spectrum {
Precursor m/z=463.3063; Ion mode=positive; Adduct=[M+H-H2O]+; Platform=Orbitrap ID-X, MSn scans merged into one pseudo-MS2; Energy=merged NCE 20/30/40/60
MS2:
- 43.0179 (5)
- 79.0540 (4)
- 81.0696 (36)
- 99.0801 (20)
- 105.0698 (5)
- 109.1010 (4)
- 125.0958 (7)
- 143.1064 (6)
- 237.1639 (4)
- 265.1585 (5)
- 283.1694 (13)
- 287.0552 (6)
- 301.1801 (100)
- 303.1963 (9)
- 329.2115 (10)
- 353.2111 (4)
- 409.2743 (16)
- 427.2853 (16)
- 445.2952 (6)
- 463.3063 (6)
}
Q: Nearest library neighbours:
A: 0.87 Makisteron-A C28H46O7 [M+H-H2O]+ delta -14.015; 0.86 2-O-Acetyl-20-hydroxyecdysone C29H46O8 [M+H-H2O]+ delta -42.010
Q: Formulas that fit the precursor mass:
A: C18H38F2N10O3 (-0.1 ppm), C26H42F2N4S (-0.5 ppm), C28H40N4O3 (-0.9 ppm), C27H44O7 (+1.8 ppm); 40 CHNOPSFCl formulas within 5 ppm
Q: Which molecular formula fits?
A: C27H44O7
Q: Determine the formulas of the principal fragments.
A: 301.1801 C19H25O3+, 99.0801 C6H11O+, 81.0696 C6H9+
Q: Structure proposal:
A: CC(C)(O)CCC(O)C(C)(O)C1CCC2(O)C3=CC(=O)C4CC(O)C(O)CC4(C)C3CCC12C
Q: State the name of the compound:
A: 20-HYDROXYECDYSONE
Q: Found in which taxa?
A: Rhaponticum carthamoides, Ajuga reptans, Rhaponticum integrifolium and others
